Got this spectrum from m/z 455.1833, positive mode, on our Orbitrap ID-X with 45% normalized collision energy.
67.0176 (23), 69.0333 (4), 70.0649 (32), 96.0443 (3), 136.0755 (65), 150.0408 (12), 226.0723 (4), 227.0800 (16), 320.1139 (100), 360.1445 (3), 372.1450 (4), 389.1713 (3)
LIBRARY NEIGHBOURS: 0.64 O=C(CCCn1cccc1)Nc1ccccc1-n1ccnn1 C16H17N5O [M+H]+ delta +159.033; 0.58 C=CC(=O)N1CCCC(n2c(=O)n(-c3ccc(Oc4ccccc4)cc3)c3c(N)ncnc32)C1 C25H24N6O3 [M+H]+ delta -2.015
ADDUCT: [M+H]+
NEUTRAL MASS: 454.1753
FORMULA: C25H22N6O3
FRAGMENTS: 372.1450 C21H18N5O2+, 320.1139 C17H14N5O2+, 226.0723 C11H8N5O+, 150.0408 C5H4N5O+, 136.0755 C8H10NO+, 70.0649 C4H8N+, 69.0333 C4H5O+, 67.0176 C4H3O+
SMILES: CC#CC(=O)N1CCC(n2c(=O)n(-c3ccc(Oc4ccccc4)cc3)c3c(N)ncnc32)C1
NAME: Tirabrutinib
